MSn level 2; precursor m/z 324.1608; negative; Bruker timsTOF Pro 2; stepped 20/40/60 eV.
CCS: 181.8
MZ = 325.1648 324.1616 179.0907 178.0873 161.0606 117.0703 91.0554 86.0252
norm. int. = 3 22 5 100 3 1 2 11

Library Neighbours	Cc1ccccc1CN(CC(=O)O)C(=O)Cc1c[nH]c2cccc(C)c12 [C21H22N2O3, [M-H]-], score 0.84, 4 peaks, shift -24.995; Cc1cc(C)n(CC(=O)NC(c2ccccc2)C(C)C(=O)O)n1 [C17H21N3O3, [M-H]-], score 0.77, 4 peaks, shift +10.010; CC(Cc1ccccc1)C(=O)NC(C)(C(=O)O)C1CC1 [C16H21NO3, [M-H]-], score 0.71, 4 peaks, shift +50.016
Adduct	[M-H]-
Formula	C20H23NO3
Precursor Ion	C20H22NO3-
Fragments	178.0873 C10H12NO2-; 161.0606 C10H9O2-; 86.0252 C3H4NO2-
Smiles	CC(Cc1ccccc1)(NC(=O)Cc1ccc(CC)cc1)C(=O)O
